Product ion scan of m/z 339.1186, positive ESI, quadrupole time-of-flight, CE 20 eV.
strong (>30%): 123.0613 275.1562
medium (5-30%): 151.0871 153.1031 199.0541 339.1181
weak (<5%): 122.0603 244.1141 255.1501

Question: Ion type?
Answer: [M+H]+
Question: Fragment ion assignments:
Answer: 151.0871 C8H11N2O+, 123.0613 C8H8F+
Question: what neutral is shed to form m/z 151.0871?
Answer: C8H9FO2S
Question: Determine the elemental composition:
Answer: C16H19FN2O3S
Question: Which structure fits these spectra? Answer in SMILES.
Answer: COc1cccc(CN(C)S(=O)(=O)Cc2ccc(C)cc2F)n1
